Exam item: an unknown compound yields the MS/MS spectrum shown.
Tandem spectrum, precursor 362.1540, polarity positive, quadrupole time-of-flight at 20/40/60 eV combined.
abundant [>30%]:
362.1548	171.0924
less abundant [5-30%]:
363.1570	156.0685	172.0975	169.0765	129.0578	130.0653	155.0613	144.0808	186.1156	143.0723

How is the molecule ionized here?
[M+H]+
Enter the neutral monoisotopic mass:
361.1460
Label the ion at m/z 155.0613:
C10H7N2+
Suggest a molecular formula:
C18H23N3O3S
Best-matching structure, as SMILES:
CN(C)c1cc(C(=O)N2CCS(=O)(=O)C(C)(C)C2)nc2ccccc12
Exam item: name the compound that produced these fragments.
4-[4-(dimethylamino)quinoline-2-carbonyl]-2,2-dimethyl-1lambda6-thiomorpholine-1,1-dione
